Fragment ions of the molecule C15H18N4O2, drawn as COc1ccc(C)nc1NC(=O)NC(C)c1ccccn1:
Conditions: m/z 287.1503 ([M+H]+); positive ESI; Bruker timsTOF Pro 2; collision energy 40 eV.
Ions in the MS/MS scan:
| m/z | rel. int. | ion |
|---|---|---|
| 165.067 | 100 | C8H9N2O2+ |
| 92.050 | 36 | C6H6N+ |
| 106.066 | 32 | C7H8N+ |
| 150.043 | 19 | C7H6N2O2+ |
| 122.061 | 5 | C7H8NO+ |
| 139.087 | 5 | C7H11N2O+ |
| 123.093 | 4 | C7H11N2+ |
| 124.064 | 3 | C6H8N2O+ |
Ion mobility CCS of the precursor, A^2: 166.6
